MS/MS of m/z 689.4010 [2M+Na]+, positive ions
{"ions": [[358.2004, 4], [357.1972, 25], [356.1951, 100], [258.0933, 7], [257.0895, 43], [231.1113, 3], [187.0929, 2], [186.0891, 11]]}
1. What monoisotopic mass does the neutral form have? 333.2052
2. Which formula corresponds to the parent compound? C18H27N3O3
3. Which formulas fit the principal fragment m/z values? 356.1951 C18H27N3NaO3+; 257.0895 C12H14N2NaO3+; 231.1113 C11H16N2NaO2+; 186.0891 C10H13NNaO+
4. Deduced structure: C1CCC(NC(=O)NC(=O)C(C)Nc2ccccc2OCC)CC1
5. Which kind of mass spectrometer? Bruker timsTOF Pro 2
6. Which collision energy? 20/40/60 eV combined
7. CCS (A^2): 285.1
